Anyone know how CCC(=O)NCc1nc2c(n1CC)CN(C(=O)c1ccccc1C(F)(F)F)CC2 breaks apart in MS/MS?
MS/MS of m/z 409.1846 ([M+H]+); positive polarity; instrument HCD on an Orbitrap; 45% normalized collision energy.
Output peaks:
<Mz>153.0822 173.0209 276.1125 281.0958 296.1193 316.1256 324.1316 336.1314</Mz>
<RelativeIntensity>12 61 7 12 51 42 11 100</RelativeIntensity>
<assignment>"" "C8H4F3O+" "" "" "C17H15FN3O+" "C17H16F2N3O+" "C16H17F3N3O+" "C17H17F3N3O+"</assignment>
